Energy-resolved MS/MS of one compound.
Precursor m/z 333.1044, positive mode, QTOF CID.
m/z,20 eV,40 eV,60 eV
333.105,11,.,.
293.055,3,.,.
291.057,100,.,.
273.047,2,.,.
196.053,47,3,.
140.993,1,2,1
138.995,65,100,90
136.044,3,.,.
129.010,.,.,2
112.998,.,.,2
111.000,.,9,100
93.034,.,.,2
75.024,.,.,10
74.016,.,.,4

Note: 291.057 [C11H16ClN2O3S+] is the top peak at low CE, replaced by 111.000 [C6H4Cl+] once the energy is high.
Adduct	[M+H]+
Fragments	291.057 C11H16ClN2O3S+, 196.053 C10H11ClNO+, 138.995 C7H4ClO+, 111.000 C6H4Cl+
Formula	C14H21ClN2O3S
Smiles	CC(C)N(CCCNC(=O)c1ccccc1Cl)S(C)(=O)=O
